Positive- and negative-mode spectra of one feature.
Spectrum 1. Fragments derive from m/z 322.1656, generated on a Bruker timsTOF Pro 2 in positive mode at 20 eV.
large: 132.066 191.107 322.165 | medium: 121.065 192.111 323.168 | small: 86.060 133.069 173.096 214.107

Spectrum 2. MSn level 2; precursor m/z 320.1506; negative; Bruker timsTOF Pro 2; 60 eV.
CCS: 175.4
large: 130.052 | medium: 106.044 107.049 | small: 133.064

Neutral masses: 321.1583 from 322.1656 as [M+H]+; 321.1579 from 320.1506 as [M-H]-.
Formula	C17H23NO5
Fragments	from the [M-H]- precursor, 130.052 C5H8NO3-; 107.049 C7H7O-; 106.044 C7H6O-
Name	4-[4-(2-methoxyphenyl)-3-methylbutanoyl]morpholine-2-carboxylic acid
Smiles	O(C)c1ccccc1CC(C)CC(=O)N1CCOC(C(=O)O)C1
